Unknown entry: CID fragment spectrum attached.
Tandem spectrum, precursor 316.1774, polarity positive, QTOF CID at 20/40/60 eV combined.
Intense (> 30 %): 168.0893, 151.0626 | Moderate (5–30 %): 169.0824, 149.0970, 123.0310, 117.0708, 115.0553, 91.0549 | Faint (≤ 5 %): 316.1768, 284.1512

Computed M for [M+H]+: 316.1774 - 1.0073 = 315.1701
Accurate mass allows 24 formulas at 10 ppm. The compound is C16H21N5O2 (+1.9 ppm, 9 rings plus double bonds).
Here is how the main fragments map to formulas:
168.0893 C6H10N5O+, loss of C10H12O
151.0626 C6H7N4O+, loss of C10H15NO
149.0970 C10H13O+, loss of C6H9N5O
117.0708 C9H9+, loss of C7H13N5O2
115.0553 C9H7+, loss of C7H15N5O2
On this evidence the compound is N-(1-methoxy-2-phenylpropan-2-yl)-4H,5H,6H,7H-[1,2,4]triazolo[1,5-a]pyrimidine-2-carboxamide (C16H21N5O2), SMILES c1(C(C)(COC)NC(=O)c2nc3n(n2)CCCN3)ccccc1.
